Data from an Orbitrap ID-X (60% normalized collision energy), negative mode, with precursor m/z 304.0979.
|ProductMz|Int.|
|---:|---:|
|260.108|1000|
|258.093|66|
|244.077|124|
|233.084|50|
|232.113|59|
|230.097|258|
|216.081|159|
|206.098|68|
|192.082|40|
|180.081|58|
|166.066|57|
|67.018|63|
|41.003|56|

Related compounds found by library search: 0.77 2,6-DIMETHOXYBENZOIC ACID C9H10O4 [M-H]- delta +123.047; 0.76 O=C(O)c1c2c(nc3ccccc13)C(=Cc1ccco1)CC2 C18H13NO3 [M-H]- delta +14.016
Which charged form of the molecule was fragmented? [M-H]-
Computed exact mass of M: 305.1052
Formula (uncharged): C19H15NO3
Best-matching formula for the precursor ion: C19H14NO3-
Formula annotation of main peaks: 260.108 C18H14NO-; 258.093 C18H12NO-; 244.077 C17H10NO-; 232.113 C17H14N-; 230.097 C17H12N-; 216.081 C16H10N-; 206.098 C15H12N-; 67.018 C4H3O-
Which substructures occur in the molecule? carboxylic acid, benzene ring, pyridine, furan
Molecular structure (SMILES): O=C(O)c1c2c(nc3ccccc13)C(=Cc1ccco1)CCC2
